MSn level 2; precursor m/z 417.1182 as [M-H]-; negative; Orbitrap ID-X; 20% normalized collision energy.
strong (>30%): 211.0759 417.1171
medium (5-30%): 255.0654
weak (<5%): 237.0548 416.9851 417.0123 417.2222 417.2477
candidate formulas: C16H23ClN4O7 (-0.1 ppm), C14H25ClF2N4O4S (+0.4 ppm), C13H25F2N4O5PS (+0.8 ppm), C21H22O9 (-2.2 ppm), C16H26Cl2F6O (-2.4 ppm); 109 CHNOPSFCl formulas within 5 ppm
formula: C21H22O9
fragments: 255.0654 C15H11O4-, 211.0759 C14H11O2-
rdbe: 11
class: Phenylpropanoids and polyketides > Stilbenes
smiles: c1(O)cc(O)c(C(=O)OC2OC(CO)C(O)C(O)C2O)c(C=Cc2ccccc2)c1
